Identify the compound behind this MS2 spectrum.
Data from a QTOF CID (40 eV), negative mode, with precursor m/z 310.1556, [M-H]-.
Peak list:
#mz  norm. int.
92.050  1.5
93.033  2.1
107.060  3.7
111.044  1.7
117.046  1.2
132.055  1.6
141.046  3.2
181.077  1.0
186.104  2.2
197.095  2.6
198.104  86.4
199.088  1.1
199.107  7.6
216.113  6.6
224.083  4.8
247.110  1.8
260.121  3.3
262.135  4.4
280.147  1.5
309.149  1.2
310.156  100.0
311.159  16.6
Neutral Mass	311.1634
Precursor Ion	C18H20N3O2-
Fragments	262.135 C17H16N3-; 260.121 C17H14N3-; 224.083 C13H10N3O-; 216.113 C12H14N3O-; 198.104 C12H12N3-; 141.046 C9H5N2-; 107.060 C6H7N2-
Formula	C18H21N3O2
Rdbe	10
Groups	amide; benzene ring; pyrazole
Smiles	O=C(Nc1cc(C2CC2)nn1-c1ccccc1)C1CCOCC1
Name	N-(3-cyclopropyl-1-phenyl-1H-pyrazol-5-yl)oxane-4-carboxamide
